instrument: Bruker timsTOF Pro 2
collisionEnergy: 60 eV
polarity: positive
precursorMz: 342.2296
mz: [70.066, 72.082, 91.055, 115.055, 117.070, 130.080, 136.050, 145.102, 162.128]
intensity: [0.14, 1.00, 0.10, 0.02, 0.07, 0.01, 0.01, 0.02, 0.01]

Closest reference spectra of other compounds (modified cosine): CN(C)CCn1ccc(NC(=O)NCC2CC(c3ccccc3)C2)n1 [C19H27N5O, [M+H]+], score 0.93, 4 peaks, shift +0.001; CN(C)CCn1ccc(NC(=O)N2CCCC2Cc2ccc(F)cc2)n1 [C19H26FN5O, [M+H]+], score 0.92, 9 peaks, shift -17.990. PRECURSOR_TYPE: [M+H]+. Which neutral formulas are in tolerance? C11H29ClFN9 (+1.4 ppm), C19H27N5O (+2.2 ppm), C11H31N7O3S (+4.1 ppm), C14H27F4N5 (+6.1 ppm), C12H32N5O4P (+9.2 ppm); 17 CHNOPSFCl formulas within 10 ppm. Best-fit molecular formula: C19H27N5O. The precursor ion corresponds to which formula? C19H28N5O+. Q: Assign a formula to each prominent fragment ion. 91.055 C7H7+; 72.082 C4H10N+; 70.066 C4H8N+. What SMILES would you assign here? CN(C)CCn1ccc(NC(=O)N2CCC(Cc3ccccc3)C2)n1.
